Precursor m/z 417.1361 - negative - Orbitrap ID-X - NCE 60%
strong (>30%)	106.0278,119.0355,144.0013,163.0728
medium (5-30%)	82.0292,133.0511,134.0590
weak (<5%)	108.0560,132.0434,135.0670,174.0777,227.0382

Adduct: [M-H]-
Formula: C18H20ClFN8O
Smiles: c1cc(NC(=O)CN2CCN(c3ncnc4c3nnn4CC)CC2)cc(Cl)c1F
